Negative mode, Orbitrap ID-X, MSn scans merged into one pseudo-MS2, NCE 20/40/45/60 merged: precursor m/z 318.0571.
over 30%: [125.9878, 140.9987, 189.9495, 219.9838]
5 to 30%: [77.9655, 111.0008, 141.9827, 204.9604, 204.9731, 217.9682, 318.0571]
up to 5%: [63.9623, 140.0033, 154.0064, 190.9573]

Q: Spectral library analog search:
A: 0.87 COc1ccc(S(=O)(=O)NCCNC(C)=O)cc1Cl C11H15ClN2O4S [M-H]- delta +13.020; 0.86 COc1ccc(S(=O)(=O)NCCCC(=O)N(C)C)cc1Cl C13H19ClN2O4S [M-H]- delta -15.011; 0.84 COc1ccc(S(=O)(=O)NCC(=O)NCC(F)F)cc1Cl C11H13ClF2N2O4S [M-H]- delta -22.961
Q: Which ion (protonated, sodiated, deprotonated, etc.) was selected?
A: [M-H]-
Q: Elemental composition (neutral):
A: C13H18ClNO4S
Q: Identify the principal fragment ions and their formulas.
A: 219.9838 C7H7ClNO3S-; 217.9682 C7H5ClNO3S-; 204.9731 C7H6ClO3S-; 189.9495 C6H3ClO3S-; 125.9878 C6H3ClO-; 111.0008 C6H4Cl-; 77.9655 NO2S-; 63.9623 O2S-
Q: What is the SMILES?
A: COc1ccc(S(=O)(=O)NCCC(O)C2CC2)cc1Cl
